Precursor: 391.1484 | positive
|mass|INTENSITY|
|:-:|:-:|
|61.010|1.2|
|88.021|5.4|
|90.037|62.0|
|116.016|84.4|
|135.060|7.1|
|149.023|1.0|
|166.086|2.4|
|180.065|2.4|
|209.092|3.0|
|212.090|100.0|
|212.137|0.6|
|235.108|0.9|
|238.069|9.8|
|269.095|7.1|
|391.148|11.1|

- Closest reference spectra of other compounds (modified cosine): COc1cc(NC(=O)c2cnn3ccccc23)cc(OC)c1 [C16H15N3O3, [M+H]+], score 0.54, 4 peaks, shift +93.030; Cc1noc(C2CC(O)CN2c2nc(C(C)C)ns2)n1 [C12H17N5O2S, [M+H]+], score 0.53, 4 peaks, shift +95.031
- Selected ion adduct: [M+H]+
- Molecular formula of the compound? C20H23FN2O3S
- Major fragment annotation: 238.069 C12H13FNOS+; 212.090 C11H15FNS+; 135.060 C9H8F+; 116.016 C4H6NOS+; 90.037 C3H8NS+
- Can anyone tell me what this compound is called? N-(3,4-dimethoxyphenyl)-7-(2-fluorophenyl)-1,4-thiazepane-4-carboxamide
- Which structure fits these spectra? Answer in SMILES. COc1ccc(NC(=O)N2CCSC(c3ccccc3F)CC2)cc1OC
- Instrument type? Orbitrap ID-X
- CE: NCE 20
